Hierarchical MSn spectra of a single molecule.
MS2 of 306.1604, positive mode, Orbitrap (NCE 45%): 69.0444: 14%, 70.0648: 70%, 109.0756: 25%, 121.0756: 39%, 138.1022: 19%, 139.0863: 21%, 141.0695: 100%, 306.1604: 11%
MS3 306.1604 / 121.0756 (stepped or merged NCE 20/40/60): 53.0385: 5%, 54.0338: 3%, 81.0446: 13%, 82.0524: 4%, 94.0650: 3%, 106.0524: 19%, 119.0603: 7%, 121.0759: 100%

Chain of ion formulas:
C19H20N3O+, minus C12H11NO gives C7H9N2+
The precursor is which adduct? [M+H]+. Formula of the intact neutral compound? C19H19N3O. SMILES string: O=C(Cc1cccc2ccccc12)N1CC(Cn2ccnc2)C1.
